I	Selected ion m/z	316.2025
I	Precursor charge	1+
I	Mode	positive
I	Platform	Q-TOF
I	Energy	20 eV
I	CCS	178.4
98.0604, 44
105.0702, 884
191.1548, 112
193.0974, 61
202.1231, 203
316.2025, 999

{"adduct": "[M+H]+", "formula": "C18H25N3O2", "fragments": "202.1231 C13H16NO+, 193.0974 C10H13N2O2+, 191.1548 C12H19N2+, 105.0702 C8H9+, 98.0604 C5H8NO+", "rdbe": "8", "groups": "amide; lactam; tertiary amine; benzene ring; piperazine", "name": "(6R)-6-{4-[(3-methylphenyl)methyl]piperazine-1-carbonyl}piperidin-2-one", "smiles": "Cc1cccc(CN2CCN(C(=O)C3CCCC(=O)N3)CC2)c1"}
